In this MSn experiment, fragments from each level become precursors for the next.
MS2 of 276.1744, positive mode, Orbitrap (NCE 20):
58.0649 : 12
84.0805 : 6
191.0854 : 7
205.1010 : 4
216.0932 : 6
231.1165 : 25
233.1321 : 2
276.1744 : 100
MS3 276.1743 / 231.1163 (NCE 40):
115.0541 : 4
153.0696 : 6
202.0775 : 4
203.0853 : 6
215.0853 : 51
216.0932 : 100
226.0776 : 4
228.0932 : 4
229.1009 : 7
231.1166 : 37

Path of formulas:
C20H22N+, minus C2H7N gives C18H15+
ADDUCT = [M+H]+
FORMULA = C20H21N
SMILES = CN(C)CCC=C1c2ccccc2C=Cc2ccccc21
NAME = cyclobenzaprine
